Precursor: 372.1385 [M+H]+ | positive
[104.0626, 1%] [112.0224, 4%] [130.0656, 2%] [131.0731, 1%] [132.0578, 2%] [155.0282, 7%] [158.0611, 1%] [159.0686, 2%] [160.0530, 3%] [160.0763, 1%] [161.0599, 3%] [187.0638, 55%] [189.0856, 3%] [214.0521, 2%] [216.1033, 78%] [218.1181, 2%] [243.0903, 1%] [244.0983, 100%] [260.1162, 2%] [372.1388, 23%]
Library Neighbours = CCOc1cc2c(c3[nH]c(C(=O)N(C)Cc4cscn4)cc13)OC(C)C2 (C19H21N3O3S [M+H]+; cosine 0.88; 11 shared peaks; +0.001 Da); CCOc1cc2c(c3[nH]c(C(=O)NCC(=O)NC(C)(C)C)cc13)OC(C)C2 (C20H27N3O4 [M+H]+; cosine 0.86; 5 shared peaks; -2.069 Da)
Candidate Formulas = C10H23FN7O3PS (+2.0 ppm), C19H21N3O3S (+2.3 ppm), C12H21F3N5O3P (-5.9 ppm), C21H22ClNO3 (+6.5 ppm); 94 CHNOPSFCl formulas within 10 ppm
Formula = C19H21N3O3S
Groups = amide; benzene ring; indole; thiazole
Name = 5-ethoxy-2-methyl-N-[(4-methyl-1,3-thiazol-2-yl)methyl]-2H,3H,8H-furo[3,2-g]indole-7-carboxamide
Smiles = CCOc1cc2c(c3[nH]c(C(=O)NCc4nc(C)cs4)cc13)OC(C)C2
Instrument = Bruker timsTOF Pro 2
Collision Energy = 20/40/60 eV combined
Ccs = 197.4
